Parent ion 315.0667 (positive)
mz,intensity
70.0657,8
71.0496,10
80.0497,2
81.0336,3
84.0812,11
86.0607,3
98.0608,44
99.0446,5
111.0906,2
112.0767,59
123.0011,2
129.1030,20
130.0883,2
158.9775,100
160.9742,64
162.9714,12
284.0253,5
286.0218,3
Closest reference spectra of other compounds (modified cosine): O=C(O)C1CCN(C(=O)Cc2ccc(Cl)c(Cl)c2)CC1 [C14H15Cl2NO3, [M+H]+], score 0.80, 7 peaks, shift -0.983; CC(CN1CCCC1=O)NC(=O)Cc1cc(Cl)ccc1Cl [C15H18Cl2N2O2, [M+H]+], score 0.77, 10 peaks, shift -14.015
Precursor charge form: [M+H]+
Molecule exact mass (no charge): 314.0589
Which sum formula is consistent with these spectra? C14H16Cl2N2O2
Which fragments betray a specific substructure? 84.0812 = tetrahydropyridinium (piperidine type)
Proposed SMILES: CN1CC(NC(=O)Cc2cc(Cl)ccc2Cl)CCC1=O
MS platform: Bruker timsTOF Pro 2
Energy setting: 40 eV
CCS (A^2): 169.5
